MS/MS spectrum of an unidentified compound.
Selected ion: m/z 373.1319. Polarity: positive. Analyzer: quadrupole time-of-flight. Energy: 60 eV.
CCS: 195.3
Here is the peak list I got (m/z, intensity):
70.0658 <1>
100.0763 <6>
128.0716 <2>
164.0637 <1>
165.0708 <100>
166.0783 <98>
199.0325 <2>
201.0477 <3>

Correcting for [M+H]+, the parent compound comes out at 373.1319 - 1.0073 = 372.1246 Da.
formula_candidates=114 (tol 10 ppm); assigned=C20H21ClN2O3; error=+1.5 ppm; rdbe=11
Formulas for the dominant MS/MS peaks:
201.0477 C13H10Cl+, loss of C7H12N2O3
166.0783 C13H10+, loss of C7H12ClN2O3
165.0708 C13H9+, loss of C7H13ClN2O3
100.0763 C5H10NO+, loss of C15H12ClNO2
The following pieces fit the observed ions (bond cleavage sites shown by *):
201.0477 *C(c1ccccc1)c1cccc(Cl)c1
166.0783 *c1cccc(C(*)c2ccccc2)c1
165.0708 *c1cccc(C(*)c2ccccc2)c1
100.0763 *C(=O)C1CCCN1*
Assigned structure O=C(CN1CCCC1C(=O)O)NC(c1ccccc1)c1cccc(Cl)c1; molecular formula C20H21ClN2O3.
